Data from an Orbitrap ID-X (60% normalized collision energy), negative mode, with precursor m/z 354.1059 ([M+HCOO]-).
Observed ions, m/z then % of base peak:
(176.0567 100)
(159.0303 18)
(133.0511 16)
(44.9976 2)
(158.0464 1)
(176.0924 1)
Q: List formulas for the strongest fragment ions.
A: 133.0511 C5H9O4-
Q: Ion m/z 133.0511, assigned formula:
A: C5H9O4-
Q: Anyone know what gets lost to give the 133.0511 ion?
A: C8H7N5O3
Q: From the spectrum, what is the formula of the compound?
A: C12H15N5O5
Q: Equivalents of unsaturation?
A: 8
Q: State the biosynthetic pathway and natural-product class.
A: Carbohydrates > Nucleosides > Purine nucleos(t)ides
Q: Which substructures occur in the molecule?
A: amide; alcohol; aniline nitrogen; pyrimidine
Q: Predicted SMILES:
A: NC(=O)c1cn(C2OC(CO)C(O)C2O)c2ncnc(N)c12
Q: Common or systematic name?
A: sangivamycin
Q: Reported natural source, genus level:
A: Streptomyces
